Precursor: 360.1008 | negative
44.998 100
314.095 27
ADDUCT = [M+HCOO]-
NEUTRAL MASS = 315.1026
FORMULA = C18H18ClNO2
FRAGMENTS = 314.095 C18H17ClNO2-
SMILES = O=C(NCCc1cccc(Cl)c1)C1COc2ccccc2C1
INSTRUMENT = Orbitrap ID-X
COLLISION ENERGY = 15% (normalized)
